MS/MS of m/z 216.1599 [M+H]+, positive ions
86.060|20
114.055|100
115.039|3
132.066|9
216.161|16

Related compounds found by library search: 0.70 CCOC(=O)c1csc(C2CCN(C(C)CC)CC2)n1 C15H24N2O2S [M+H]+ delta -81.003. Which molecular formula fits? C11H21NO3. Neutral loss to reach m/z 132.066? C6H12. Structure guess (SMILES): C(CCC)CCOC(=O)CCC(=O)CN. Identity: Hexaminolevulinate. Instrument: Orbitrap ID-X. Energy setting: 15% (normalized).
